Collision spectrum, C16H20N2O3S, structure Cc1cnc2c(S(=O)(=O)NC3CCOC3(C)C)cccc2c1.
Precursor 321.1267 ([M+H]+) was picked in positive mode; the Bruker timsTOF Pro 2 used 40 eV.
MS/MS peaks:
strong (>30%): 142.065 206.027
medium (5-30%): 100.076 115.055 115.100 190.032 223.054
weak (<5%): 162.037
